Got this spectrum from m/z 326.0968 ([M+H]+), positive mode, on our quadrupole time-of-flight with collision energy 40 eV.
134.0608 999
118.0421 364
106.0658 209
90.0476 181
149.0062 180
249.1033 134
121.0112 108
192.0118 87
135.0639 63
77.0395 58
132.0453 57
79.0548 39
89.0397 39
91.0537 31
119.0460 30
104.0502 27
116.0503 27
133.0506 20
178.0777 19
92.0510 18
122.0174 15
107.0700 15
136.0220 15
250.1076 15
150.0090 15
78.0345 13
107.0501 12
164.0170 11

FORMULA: C17H15N3O2S
FRAGMENTS: 134.0608 C8H8NO+, 106.0658 C7H8N+, 90.0476 C7H6+
DIAGNOSTIC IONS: 77.0395 = phenyl
SMILES: NC(=O)c1cccc(CSc2nnc(Cc3ccccc3)o2)c1
NAME: 3-{[(5-benzyl-1,3,4-oxadiazol-2-yl)sulfanyl]methyl}benzamide
